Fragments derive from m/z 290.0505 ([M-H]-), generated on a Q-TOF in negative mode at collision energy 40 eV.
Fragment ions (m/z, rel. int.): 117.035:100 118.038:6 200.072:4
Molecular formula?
C14H13NO4S
What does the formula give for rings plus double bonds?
9
Translate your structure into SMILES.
O=C(NC1(C(=O)O)CCSC1)c1cc2ccccc2o1
